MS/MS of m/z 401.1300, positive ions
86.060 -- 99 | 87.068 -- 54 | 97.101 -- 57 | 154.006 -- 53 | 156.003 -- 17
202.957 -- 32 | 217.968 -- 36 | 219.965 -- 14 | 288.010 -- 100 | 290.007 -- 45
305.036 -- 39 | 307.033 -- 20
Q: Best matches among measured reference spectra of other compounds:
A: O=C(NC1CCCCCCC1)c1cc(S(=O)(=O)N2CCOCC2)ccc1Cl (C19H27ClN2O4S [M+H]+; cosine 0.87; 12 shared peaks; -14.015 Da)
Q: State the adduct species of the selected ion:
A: [M+H]+
Q: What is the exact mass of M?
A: 400.1224
Q: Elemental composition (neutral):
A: C18H25ClN2O4S
Q: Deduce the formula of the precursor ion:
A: C18H26ClN2O4S+
Q: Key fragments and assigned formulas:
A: 288.010 C11H11ClNO4S+, 154.006 C7H5ClNO+, 97.101 C7H13+, 87.068 C4H9NO+, 86.060 C4H8NO+
Q: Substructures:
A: amide, sulfonamide, benzene ring, morpholine, aryl chloride
Q: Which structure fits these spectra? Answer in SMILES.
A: CC1CCCCC1NC(=O)c1cc(S(=O)(=O)N2CCOCC2)ccc1Cl
Q: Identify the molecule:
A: 2-chloro-N-(2-methylcyclohexyl)-5-(morpholine-4-sulfonyl)benzamide
Q: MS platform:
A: Bruker timsTOF Pro 2
Q: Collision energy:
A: 40 eV
Q: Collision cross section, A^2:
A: 196.7
